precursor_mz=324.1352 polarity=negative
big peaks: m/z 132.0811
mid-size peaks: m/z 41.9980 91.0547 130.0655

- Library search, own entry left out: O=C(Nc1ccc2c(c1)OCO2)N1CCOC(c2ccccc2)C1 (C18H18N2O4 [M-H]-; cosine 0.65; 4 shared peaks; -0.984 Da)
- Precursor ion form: [M-H]-
- Monoisotopic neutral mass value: 325.1426
- Formula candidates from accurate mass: C18H19N3O3 (-0.5 ppm), C15H23ClF3NO (+1.4 ppm), C10H21ClFN7O2 (-1.4 ppm), C13H22F3N3OS (-3.4 ppm); 19 CHNOPSFCl formulas within 5 ppm
- Which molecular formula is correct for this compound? C18H19N3O3
- Ion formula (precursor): C18H18N3O3-
- For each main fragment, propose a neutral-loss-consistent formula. 130.0655 C9H8N-; 91.0547 C7H7-; 41.9980 CNO-
- Neutral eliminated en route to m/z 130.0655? C9H10N2O3
- Ring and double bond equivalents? 11
- Output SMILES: O=C(NCc1ccccn1)C1COCC(=O)N1Cc1ccccc1
- Instrument: Orbitrap ID-X
- Collision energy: NCE 60%
